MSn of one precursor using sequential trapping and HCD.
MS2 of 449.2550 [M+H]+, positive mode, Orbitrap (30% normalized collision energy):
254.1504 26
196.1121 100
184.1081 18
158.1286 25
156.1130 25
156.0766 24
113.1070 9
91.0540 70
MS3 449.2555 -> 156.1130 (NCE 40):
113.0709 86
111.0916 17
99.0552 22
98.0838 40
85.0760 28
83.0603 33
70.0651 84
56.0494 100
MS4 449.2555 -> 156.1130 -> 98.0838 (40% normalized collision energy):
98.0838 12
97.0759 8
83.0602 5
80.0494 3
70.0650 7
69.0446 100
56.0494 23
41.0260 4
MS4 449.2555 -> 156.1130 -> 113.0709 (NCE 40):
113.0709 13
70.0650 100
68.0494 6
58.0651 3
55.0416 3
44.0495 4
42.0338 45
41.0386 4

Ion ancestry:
C26H33N4O3+ -(C19H19NO2)-> C7H14N3O+ -(C2H4NO)-> C5H10N2+
C26H33N4O3+ -(C19H19NO2)-> C7H14N3O+ -(C2H5N)-> C5H9N2O+
- Formula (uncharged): C26H32N4O3
- Proposed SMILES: C(=O)(C1CCC(=O)N(Cc2ccccc2)C1c1ccccc1)N1CCCN(CC(N)=O)CC1
